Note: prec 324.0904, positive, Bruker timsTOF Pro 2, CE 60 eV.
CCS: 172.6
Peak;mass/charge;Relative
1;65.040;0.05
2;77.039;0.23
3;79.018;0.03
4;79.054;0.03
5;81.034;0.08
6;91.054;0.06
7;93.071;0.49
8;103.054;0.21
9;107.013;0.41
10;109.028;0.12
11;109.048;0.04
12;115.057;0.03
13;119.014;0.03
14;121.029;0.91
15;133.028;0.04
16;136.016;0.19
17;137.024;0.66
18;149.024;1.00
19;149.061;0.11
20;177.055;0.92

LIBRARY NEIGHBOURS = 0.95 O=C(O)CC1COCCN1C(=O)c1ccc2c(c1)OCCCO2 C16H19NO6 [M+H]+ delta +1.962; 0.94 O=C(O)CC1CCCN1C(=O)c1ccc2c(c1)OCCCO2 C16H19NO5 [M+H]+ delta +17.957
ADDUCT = [M+H]+
NEUTRAL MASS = 323.0827
CANDIDATE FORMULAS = C15H17NO5S (+1.2 ppm), C9H15F5N3O2P (+2.8 ppm), C16H13N5OS (-3.0 ppm), C10H18ClN5O3S (+3.8 ppm), C13H11F6N3 (-8.0 ppm); 65 CHNOPSFCl formulas within 10 ppm
FORMULA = C15H17NO5S
SMILES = O=C(NC1(C(=O)O)CCSC1)c1ccc2c(c1)OCCCO2
NAME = 3-(3,4-dihydro-2H-1,5-benzodioxepine-7-amido)thiolane-3-carboxylic acid
